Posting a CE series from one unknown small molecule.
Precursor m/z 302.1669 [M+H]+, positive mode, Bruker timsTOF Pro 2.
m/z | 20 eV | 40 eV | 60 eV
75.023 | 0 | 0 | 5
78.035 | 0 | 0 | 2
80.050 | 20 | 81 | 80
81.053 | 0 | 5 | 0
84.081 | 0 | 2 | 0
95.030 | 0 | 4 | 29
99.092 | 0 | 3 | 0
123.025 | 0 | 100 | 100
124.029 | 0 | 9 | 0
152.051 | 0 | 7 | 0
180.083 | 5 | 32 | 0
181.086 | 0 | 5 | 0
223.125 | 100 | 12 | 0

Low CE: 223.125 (C12H16FN2O+) most intense. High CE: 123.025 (C7H4FO+) most intense.
fragments	223.125 C12H16FN2O+; 180.083 C10H11FNO+; 123.025 C7H4FO+; 95.030 C6H4F+; 80.050 C5H6N+
formula	C17H20FN3O
smiles	O=C(c1ccccc1F)N1CCCN(Cc2cc[nH]c2)CC1
